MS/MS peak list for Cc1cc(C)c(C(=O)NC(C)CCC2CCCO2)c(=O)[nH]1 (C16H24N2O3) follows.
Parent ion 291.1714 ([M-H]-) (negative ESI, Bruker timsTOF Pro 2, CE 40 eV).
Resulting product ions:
- ABUNDANT (over 30%): 122.0618 [C7H8NO-]
- LESS ABUNDANT (5 to 30%): 80.0506 [C5H6N-], 81.0359 [C5H5O-], 148.0396 [C8H6NO2-], 291.1724 [C16H23N2O3-]
- LOW ABUNDANCE (up to 5%): 104.0510 [C7H6N-], 147.0565 [C8H7N2O-]
